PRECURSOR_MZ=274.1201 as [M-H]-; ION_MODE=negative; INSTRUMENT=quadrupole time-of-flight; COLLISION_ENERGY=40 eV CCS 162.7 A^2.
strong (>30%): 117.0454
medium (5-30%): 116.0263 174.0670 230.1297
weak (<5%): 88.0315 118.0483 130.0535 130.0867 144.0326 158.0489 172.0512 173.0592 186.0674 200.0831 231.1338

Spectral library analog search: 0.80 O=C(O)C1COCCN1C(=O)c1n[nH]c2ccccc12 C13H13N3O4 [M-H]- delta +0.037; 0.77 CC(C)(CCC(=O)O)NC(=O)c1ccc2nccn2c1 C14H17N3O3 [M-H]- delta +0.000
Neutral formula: C14H17N3O3
Assigned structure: CCC(C)N(CC(=O)O)C(=O)c1n[nH]c2ccccc12
